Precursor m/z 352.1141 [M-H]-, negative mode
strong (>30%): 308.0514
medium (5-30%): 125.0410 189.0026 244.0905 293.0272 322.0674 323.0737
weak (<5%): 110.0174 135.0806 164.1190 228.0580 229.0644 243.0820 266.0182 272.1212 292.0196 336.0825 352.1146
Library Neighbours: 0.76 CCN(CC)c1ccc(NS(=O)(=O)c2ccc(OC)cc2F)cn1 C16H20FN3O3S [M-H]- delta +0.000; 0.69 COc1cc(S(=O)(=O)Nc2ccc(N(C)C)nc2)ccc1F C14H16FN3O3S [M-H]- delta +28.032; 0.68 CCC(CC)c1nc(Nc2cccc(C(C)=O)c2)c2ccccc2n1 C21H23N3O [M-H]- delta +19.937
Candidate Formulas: C16H20FN3O3S (+1.2 ppm), C27H15N (+2.6 ppm), C19H19N3O2S (+4.5 ppm), C13H16FN7O4 (-9.6 ppm); 83 CHNOPSFCl formulas within 10 ppm
Formula: C16H20FN3O3S
Smiles: c1(N(CC)CC)ccc(NS(=O)(=O)c2ccc(F)c(OC)c2)cn1
Instrument: Bruker timsTOF Pro 2
Collision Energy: 40 eV
Ccs: 183.9
